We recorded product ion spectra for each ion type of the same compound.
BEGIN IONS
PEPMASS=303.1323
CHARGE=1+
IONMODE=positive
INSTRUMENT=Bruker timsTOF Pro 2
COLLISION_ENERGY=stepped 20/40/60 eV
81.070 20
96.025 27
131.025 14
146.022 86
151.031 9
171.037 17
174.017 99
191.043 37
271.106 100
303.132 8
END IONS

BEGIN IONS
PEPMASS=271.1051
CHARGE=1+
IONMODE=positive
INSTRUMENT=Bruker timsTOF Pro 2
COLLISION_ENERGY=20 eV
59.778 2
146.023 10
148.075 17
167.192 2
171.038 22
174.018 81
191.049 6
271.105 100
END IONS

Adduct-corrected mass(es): 302.1250 from 303.1323 as [M+H]+; 302.1240 from 271.1051 as [M+H-CH3OH]+.
Q: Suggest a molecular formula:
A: C14H17F3N2O2
Q: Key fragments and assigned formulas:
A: from the [M+H-CH3OH]+ precursor, 174.018 C7H3F3NO+, 171.038 C7H5F2N2O+, 146.023 C6H3F3N+
Q: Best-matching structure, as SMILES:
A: COC1CCCC(NC(=O)c2cccnc2C(F)(F)F)C1
